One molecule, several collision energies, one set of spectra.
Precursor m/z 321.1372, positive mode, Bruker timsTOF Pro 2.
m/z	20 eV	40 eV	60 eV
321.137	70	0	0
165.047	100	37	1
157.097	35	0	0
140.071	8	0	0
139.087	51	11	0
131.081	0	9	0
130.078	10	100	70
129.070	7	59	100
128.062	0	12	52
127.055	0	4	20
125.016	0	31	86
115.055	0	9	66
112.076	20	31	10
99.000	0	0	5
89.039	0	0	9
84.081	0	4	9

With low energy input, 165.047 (C10H10Cl+) is the prominent product ion; with high energy input, 129.070 (C10H9+) is.
ADDUCT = [M+H]+
FRAGMENTS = 165.047 C10H10Cl+, 157.097 C7H13N2O2+, 139.087 C7H11N2O+, 130.078 C10H10+, 129.070 C10H9+, 128.062 C10H8+, 127.055 C10H7+, 125.016 C7H6Cl+
FORMULA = C17H21ClN2O2
SMILES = CN1CCC(C)(C(=O)NC2CC(c3cccc(Cl)c3)C2)C1=O
